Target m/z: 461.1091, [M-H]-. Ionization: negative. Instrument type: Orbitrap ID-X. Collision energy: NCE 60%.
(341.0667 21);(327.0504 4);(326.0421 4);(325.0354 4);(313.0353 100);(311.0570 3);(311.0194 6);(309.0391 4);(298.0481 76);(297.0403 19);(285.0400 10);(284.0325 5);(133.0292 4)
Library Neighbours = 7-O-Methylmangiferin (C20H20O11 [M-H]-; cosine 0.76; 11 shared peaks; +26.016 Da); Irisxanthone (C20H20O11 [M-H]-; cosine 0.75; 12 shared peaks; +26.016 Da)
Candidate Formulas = C22H22O11 (+0.4 ppm), C19H22F3N2O6P (-0.8 ppm), C19H14F4N8O2 (-2.6 ppm), C31H20ClFO (-5.0 ppm); 185 CHNOPSFCl formulas within 5 ppm
Formula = C22H22O11
Fragments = 341.0667 C18H13O7-; 313.0353 C16H9O7-; 298.0481 C16H10O6-; 297.0403 C16H9O6-; 285.0400 C15H9O6-
Smiles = COc1cc2oc(-c3ccc(O)c(O)c3)cc(=O)c2c(O)c1C1OC(CO)C(O)C(O)C1O
Name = Swertiajaponin
Reported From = Swertia japonica, Swertia leducii and 5 more
